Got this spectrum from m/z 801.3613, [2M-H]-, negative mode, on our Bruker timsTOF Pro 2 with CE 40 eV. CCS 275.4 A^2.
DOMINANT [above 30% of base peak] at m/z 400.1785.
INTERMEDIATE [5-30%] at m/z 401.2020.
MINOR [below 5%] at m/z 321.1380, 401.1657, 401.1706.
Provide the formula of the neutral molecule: C23H23N5O2. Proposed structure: O=C(NCc1cccc(NC(=O)c2ccncc2)c1)c1ccc(NCC2CC2)nc1.
